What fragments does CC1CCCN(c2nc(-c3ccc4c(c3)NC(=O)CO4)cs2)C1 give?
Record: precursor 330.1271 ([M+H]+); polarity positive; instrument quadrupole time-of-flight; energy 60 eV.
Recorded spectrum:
mass=121.0113, height=0.66
mass=136.0222, height=0.30 [C7H6NS+]
mass=149.0082, height=0.85
mass=164.0173, height=0.36
mass=174.0556, height=0.36
mass=175.0372, height=0.48
mass=178.0346, height=0.31
mass=191.0295, height=0.44 [C9H7N2OS+]
mass=203.0287, height=1.00 [C10H7N2OS+]
mass=218.0396, height=0.43 [C10H8N3OS+]
mass=232.0554, height=0.50 [C11H10N3OS+]
mass=260.0505, height=0.51 [C12H10N3O2S+]
